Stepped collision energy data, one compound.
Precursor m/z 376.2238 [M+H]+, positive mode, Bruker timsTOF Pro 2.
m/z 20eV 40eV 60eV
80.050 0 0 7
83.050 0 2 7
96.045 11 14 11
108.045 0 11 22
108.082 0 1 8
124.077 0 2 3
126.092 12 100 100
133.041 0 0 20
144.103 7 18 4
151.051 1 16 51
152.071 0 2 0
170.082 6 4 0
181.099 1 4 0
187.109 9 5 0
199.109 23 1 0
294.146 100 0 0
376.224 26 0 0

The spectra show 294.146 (C14H20N3O4+) as the strongest signal at low energy, with 126.092 (C7H12NO+) taking its place at high energy.
Assign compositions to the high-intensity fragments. 294.146 C14H20N3O4+; 199.109 C9H15N2O3+; 151.051 C7H7N2O2+; 144.103 C7H14NO2+; 133.041 C7H5N2O+; 126.092 C7H12NO+; 108.045 C6H6NO+; 96.045 C5H6NO+. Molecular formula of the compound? C20H29N3O4. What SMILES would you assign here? O=C(O)CC1CCCN(C(=O)NCc2ccc(OC3CCCCC3)nc2)C1. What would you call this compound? 2-[1-({[6-(cyclohexyloxy)pyridin-3-yl]methyl}carbamoyl)piperidin-3-yl]acetic acid.
